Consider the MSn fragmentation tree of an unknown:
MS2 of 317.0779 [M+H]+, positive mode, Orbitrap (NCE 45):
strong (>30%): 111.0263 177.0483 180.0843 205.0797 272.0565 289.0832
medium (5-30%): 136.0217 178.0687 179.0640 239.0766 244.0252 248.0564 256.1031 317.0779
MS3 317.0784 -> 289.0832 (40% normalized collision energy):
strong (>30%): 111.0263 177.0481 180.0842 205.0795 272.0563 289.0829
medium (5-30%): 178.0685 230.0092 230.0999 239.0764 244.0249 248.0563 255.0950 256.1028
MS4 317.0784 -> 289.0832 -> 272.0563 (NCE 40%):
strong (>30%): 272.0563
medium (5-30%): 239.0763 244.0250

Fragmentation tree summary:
C16H17N2OS2+ -(CO)-> C15H17N2S2+ -(H3N)-> C15H14NS2+
Q: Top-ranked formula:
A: C16H16N2OS2
Q: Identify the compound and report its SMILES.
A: CC1N=C(c2cccs2)c2c(sc3c2CCCC3)NC1=O
